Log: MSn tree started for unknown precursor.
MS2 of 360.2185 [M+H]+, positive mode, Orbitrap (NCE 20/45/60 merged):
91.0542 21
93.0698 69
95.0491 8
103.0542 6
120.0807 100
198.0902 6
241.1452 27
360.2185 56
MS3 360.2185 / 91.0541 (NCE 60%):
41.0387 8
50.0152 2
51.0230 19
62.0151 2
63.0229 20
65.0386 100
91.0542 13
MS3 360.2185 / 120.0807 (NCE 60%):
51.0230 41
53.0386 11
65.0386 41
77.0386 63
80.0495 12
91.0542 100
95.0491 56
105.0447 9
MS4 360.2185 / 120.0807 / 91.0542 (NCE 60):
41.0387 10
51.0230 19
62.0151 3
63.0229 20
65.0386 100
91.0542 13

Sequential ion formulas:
C22H26N5+, minus C15H19N5 gives C7H7+
C22H26N5+, minus C14H16N4 gives C8H10N+, minus CH3N gives C7H7+
- From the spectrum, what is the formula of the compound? C22H25N5
- Which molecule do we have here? TLR7/8 agonist 1
- SMILES: CCCCc1nc2c(N)nc3ccccc3c2n1Cc1ccc(CN)cc1
